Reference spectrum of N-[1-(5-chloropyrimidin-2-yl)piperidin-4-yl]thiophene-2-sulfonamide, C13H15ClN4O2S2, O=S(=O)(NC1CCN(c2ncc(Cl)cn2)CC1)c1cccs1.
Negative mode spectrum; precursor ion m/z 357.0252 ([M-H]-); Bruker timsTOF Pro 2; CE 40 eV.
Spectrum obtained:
77.9648 17 NO2S-
82.9954 20 C4H3S-
128.0019 58 C4H3ClN3-
161.9691 99 C4H4NO2S2-
181.0280 18 C7H6ClN4-
187.9841 100 C6H6NO2S2-
209.0597 31 C9H10ClN4-
357.0251 78 C13H14ClN4O2S2-
